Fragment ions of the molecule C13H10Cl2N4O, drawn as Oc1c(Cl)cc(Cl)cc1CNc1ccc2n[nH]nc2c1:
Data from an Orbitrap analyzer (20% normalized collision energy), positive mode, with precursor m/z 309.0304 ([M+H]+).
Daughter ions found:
mass_to_charge: [135.0666, 174.9714, 309.0307]
relInt: [100, 40, 56]
assignment: ["C6H7N4+", "C7H5Cl2O+", "C13H11Cl2N4O+"]
